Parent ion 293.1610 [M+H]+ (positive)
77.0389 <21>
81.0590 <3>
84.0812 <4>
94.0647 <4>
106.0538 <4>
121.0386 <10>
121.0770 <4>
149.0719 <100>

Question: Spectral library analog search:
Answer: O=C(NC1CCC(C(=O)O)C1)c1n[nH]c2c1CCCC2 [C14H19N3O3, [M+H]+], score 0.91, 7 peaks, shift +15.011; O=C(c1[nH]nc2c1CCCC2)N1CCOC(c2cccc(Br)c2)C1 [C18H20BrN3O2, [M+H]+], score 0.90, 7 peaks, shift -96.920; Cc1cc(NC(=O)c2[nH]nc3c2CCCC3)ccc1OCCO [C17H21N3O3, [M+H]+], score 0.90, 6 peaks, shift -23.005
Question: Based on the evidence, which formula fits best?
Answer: C14H20N4O3
Question: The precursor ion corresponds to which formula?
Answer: C14H21N4O3+
Question: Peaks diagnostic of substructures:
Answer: 84.0812 = tetrahydropyridinium (piperidine type)
Question: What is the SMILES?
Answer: NC(=O)C1(O)CCCN(C(=O)c2[nH]nc3c2CCCC3)C1
Question: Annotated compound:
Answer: 3-hydroxy-1-(4,5,6,7-tetrahydro-2H-indazole-3-carbonyl)piperidine-3-carboxamide
Question: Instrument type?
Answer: Bruker timsTOF Pro 2
Question: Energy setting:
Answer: 60 eV
Question: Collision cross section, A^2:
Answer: 166.2
